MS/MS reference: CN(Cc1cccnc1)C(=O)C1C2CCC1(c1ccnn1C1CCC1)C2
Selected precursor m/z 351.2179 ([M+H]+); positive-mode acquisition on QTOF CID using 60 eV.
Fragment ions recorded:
81.0450,0.15 C4H5N2+
92.0498,0.23 C6H6N+
94.0655,0.32 C6H8N+
106.0652,0.21 C7H8N+
132.0683,0.16 C8H8N2+
133.0767,1.00 C8H9N2+
147.0934,0.18 C9H11N2+
